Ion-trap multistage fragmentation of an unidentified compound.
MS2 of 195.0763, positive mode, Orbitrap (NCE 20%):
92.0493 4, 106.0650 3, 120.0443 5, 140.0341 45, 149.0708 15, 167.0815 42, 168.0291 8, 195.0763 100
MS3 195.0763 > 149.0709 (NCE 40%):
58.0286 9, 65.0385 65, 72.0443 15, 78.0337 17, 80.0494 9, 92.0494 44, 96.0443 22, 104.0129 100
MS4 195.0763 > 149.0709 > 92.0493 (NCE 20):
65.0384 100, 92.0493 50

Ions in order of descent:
C9H11N2O3+ -(CH2O2)-> C8H9N2O+ -(C2H3NO)-> C6H6N+
Q: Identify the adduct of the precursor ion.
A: [M+H]+
Q: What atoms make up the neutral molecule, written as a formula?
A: C9H10N2O3
Q: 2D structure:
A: CN(C)C(=O)c1cccc(C(=O)O)n1
Q: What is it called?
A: 6-(dimethylcarbamoyl)pyridine-2-carboxylic acid
